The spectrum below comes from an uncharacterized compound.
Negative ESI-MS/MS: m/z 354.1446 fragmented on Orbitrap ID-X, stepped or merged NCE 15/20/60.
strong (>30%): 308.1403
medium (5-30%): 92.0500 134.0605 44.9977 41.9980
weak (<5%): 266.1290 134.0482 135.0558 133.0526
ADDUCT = [M+HCOO]-
FORMULA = C18H19N3O2
GROUPS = amide; benzene ring; pyridine
NAME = N-[(6-cyclopropylpyridin-3-yl)methyl]-4-acetamidobenzamide
SMILES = CC(=O)Nc1ccc(C(=O)NCc2ccc(C3CC3)nc2)cc1
